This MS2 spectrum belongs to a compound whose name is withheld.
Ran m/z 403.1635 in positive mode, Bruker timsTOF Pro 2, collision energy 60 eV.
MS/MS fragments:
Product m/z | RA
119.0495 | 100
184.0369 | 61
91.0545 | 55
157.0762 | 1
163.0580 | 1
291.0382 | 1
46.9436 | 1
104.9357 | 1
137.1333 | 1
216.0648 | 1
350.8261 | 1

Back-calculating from [M+Na]+, 403.1635 - 22.9892 yields a neutral mass of 380.1743 Da.
formula_candidates=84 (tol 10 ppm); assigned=C22H24N2O4; error=+1.8 ppm; rdbe=12
Working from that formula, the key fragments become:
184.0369 C9H7NNaO2+, loss of C13H17NO2
119.0495 C8H7O+, loss of C14H17N2NaO3
91.0545 C7H7+, loss of C15H17N2NaO4; benzyl/tropylium
Product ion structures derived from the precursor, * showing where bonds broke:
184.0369 *C(=O)c1cc2c([nH]c1=O)CCC2
119.0495 *Cc1cccc(C(*)=O)c1
91.0545 *Cc1cccc(*)c1
Final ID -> C1CCCCN1C(=O)c1cccc(COC(=O)c2cc3c([nH]c2=O)CCC3)c1 | C22H24N2O4
